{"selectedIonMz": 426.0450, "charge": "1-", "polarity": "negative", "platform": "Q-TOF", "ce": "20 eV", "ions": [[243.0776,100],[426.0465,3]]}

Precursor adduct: [M-H]-
What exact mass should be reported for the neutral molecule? 427.0532
Provide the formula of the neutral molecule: C20H18BrN3O3
Groups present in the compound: amide; lactam; benzene ring; aryl bromide
Tentative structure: O=C1CCc2cc(NC(=O)C3CC(=O)N(c4ccccc4Br)C3)ccc2N1
